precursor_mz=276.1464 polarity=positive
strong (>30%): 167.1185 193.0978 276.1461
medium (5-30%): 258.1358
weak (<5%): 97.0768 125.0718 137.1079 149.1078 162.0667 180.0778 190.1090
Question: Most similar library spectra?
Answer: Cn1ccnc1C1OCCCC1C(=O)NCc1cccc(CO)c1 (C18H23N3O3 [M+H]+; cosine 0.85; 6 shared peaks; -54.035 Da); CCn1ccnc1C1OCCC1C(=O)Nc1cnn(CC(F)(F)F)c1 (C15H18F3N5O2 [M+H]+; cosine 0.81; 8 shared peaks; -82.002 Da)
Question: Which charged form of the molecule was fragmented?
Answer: [M+H]+
Question: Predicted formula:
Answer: C13H17N5O2
Question: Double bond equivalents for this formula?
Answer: 8
Question: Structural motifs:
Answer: amide, imidazole, pyrazole
Question: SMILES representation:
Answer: CCn1ccnc1C1OCCC1C(=O)Nc1cn[nH]c1
Question: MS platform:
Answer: Bruker timsTOF Pro 2
Question: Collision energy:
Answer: 20 eV
Question: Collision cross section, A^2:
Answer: 165.5
